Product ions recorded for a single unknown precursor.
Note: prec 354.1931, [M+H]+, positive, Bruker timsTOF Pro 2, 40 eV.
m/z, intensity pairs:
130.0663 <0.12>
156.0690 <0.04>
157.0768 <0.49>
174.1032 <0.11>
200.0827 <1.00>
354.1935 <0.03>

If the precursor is [M+H]+, then M = 354.1931 - 1.0073 = 353.1858 Da.
35 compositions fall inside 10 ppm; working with C19H23N5O2 (+1.8 ppm; RDBE 11).
Product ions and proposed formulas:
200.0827 C11H10N3O+, loss of C8H14N2O
174.1032 C10H12N3+, loss of C9H12N2O2
157.0768 C10H9N2+, loss of C9H15N3O2
156.0690 C10H8N2+, loss of C9H16N3O2
Give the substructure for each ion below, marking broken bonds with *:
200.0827 *C(=O)NCc1ccccc1-n1ccnc1
174.1032 *NCc1ccccc1-n1ccnc1
157.0768 *Cc1ccccc1-n1ccnc1
156.0690 *Cc1ccccc1-n1ccnc1
So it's O=C(NCc1ccccc1-n1ccnc1)NCC1CC(=O)N(C2CC2)C1, which fits C19H23N5O2.
